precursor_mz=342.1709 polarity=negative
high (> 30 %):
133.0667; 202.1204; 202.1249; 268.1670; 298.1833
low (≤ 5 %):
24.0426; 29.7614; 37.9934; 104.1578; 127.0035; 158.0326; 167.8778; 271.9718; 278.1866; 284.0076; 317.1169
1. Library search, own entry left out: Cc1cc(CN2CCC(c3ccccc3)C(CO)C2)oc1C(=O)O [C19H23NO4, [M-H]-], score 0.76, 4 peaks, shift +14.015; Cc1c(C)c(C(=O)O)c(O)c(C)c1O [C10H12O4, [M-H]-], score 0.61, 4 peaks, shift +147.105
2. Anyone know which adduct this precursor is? [M-H]-
3. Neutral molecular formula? C20H25NO4
4. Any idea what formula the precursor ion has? C20H24NO4-
5. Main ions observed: 298.1833 C19H24NO2-; 202.1249 C13H16NO-; 133.0667 C9H9O-
6. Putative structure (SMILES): O=C(O)C1(C(=O)N2CCCC(CO)(Cc3ccccc3)C2)CC=CC1
7. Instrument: Bruker timsTOF Pro 2
8. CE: stepped 20/40/60 eV
9. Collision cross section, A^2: 276.7
